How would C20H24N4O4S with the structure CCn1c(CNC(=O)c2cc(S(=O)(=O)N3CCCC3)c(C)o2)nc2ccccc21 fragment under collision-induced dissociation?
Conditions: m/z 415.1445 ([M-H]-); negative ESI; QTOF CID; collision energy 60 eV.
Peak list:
> 30 %: [80.027, 65.004, 117.046, 143.989, 100.971]
5–30 %: [214.056, 223.087, 84.976, 144.999]
≤ 5 %: [123.031, 214.050]
CCS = 204.3
